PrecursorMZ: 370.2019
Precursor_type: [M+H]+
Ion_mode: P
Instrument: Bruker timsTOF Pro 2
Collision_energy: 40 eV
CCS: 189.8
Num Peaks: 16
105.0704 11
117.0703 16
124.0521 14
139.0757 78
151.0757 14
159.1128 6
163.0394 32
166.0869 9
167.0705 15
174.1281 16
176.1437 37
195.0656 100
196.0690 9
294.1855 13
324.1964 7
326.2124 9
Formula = C22H27NO4
Smiles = COc1cc(OC)cc(C(C(=O)O)N2CCc3ccccc3C(C)(C)C2)c1
